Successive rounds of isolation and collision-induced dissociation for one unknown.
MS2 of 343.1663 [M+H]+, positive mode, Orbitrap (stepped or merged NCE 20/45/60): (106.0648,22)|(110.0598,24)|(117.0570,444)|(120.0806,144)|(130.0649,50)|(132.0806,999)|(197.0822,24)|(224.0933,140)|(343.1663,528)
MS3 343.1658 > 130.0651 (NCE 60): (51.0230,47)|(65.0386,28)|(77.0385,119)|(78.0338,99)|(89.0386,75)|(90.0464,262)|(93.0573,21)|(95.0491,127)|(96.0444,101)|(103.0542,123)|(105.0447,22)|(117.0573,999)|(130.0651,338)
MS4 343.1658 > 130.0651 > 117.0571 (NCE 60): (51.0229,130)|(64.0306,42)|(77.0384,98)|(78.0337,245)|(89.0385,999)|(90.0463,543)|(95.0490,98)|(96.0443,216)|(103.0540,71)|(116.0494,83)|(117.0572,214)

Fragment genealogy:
C20H19N6+ -(C11H11N5)-> C9H8N+ -(CH)-> C8H7N+
Provide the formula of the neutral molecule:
C20H18N6
Resolved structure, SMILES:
c1ccccc1-n1ncc2c(N3CCC(c4ccccn4)C3)ncnc21
Which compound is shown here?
2-(1-{1-phenyl-1H-pyrazolo[3,4-d]pyrimidin-4-yl}pyrrolidin-3-yl)pyridine
